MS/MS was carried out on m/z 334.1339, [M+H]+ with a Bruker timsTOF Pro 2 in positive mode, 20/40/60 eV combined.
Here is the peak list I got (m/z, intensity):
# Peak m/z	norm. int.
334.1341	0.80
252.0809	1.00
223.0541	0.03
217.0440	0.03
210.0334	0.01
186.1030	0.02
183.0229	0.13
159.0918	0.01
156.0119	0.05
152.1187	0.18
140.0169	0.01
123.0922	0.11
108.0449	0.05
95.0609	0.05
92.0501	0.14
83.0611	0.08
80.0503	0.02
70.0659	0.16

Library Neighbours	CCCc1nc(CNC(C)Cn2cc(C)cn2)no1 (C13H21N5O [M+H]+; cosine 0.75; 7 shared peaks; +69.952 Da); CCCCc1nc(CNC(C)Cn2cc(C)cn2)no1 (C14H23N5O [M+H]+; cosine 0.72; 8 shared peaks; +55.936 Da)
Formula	C15H19N5O2S
Smiles	Cc1cnn(CC(C)NCC2=Nc3ccccc3S(=O)(=O)N2)c1
